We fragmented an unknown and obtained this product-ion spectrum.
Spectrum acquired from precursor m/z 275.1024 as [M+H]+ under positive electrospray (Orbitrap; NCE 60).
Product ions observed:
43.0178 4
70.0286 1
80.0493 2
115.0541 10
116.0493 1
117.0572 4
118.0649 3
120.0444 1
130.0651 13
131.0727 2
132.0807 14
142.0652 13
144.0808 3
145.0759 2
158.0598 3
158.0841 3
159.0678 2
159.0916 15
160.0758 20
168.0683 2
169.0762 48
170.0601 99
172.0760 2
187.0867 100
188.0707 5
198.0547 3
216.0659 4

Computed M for [M+H]+: 275.1024 - 1.0073 = 274.0951
A 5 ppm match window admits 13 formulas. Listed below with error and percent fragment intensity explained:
C14H14N2O4 -0.9 ppm, 100%
C6H16ClFN6O3 -1.9 ppm, 62%
C9H15ClN6O2 +2.3 ppm, 70%
C8H15N6O3P +2.9 ppm, 97%
C15H15FN2S +4.1 ppm, 36%
The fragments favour C14H14N2O4 (-0.9 ppm; RDBE 9).
Sub-formulas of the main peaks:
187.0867 C11H11N2O+, loss of C3H4O3
170.0601 C11H8NO+, loss of C3H7NO3
169.0762 C11H9N2+, loss of C3H6O4
160.0758 C10H10NO+, loss of C4H5NO3
159.0916 C10H11N2+, loss of C4H4O4
What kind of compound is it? Organic acids and derivatives > Carboxylic acids and derivatives > Amino acids, peptides, and analogues
Note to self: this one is CC(=O)NC(Cc1c[nH]c2ccccc(=O)c12)C(=O)O, C14H14N2O4.
